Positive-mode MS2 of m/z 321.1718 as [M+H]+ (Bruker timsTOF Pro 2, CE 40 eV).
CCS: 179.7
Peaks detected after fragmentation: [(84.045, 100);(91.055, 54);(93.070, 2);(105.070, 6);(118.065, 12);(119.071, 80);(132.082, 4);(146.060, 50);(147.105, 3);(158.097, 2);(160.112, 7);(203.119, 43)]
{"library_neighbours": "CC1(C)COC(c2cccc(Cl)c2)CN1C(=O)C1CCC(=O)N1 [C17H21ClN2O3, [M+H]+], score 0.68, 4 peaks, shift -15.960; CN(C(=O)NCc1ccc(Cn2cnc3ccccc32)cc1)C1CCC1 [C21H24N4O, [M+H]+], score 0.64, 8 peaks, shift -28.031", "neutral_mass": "320.1637", "formula": "C19H20N4O", "fragments": "203.119 C12H15N2O+, 146.060 C9H8NO+, 118.065 C8H8N+, 91.055 C7H7+, 84.045 C4H6NO+", "diagnostic_ions": "91.055 = benzyl/tropylium", "groups": "urea; benzene ring; imidazole", "smiles": "O=C(NCc1ccc(Cn2cnc3ccccc32)cc1)N1CCC1"}
